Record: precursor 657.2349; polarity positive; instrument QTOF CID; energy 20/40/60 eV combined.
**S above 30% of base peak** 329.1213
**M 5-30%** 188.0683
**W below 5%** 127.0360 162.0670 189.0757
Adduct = [2M+H]+
Neutral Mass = 328.1136
Formula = C17H14F2N4O
